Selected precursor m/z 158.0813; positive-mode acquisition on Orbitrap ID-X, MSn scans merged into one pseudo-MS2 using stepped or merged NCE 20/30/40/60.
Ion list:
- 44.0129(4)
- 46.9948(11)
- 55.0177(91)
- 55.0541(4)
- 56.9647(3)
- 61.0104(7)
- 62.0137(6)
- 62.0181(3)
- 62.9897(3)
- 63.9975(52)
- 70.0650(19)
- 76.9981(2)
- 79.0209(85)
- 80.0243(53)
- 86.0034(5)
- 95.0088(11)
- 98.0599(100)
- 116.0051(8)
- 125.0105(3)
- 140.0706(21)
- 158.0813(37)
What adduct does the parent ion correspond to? [M+H]+
Monoisotopic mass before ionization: 157.0739
Identify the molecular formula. C7H11NO3
Determine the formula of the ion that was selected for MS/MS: C7H12NO3+
Which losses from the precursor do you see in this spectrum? H2O (water) to 140.0706; C2H4O2 (acetic acid) to 98.0599
Enter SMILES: C(=O)(O)CC1CCCC(=O)N1
Annotated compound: 2-(6-oxopiperidin-2-yl)acetic acid
